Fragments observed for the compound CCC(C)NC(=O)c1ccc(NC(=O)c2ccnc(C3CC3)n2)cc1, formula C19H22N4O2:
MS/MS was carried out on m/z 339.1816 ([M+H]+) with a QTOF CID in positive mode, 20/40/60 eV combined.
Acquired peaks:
m/e	92.0499	119.0609	120.0539	121.0763	146.0241	163.0507	165.0659	222.1028	265.1086	266.0929	283.1191	339.1821
Height	105	692	132	112	233	87	57	77	128	340	297	999
